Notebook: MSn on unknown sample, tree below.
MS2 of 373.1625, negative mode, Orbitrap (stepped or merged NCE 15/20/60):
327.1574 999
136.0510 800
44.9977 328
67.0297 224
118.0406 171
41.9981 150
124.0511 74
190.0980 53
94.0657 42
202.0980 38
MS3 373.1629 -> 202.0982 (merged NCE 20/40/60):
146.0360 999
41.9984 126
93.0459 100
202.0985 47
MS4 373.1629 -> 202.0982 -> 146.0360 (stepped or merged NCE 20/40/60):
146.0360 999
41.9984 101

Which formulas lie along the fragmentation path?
C17H21N6O4- -(C6H9N3O3)-> C11H12N3O- -(C4H8)-> C7H4N3O-
{"adduct": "[M+HCOO]-", "formula": "C16H20N6O2", "smiles": "CNC(=O)c1ccn(C2CCCN(c3ccncc3C(N)=O)C2)n1"}
